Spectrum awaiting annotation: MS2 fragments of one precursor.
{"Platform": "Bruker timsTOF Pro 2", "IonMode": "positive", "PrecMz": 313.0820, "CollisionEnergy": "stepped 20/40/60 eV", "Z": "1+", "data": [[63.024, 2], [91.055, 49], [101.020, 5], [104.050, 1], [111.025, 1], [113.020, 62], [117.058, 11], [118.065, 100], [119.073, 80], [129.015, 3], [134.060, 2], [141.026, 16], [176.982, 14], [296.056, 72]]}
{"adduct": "[M+H]+", "neutral_mass": "312.0744", "precursor_ion": "C14H15F2N2O2S+", "fragments": "296.056 C14H12F2NO2S+, 119.073 C8H9N+, 118.065 C8H8N+", "neutral_losses": "H3N (ammonia) to 296.056", "diagnostic_ions": "91.055 = benzyl/tropylium", "formula": "C14H14F2N2O2S", "rdbe": "8", "groups": "primary amine; sulfonamide; benzene ring; aryl fluoride", "name": "N-(2-amino-2-phenylethyl)-2,5-difluorobenzene-1-sulfonamide", "smiles": "NC(CNS(=O)(=O)c1cc(F)ccc1F)c1ccccc1"}
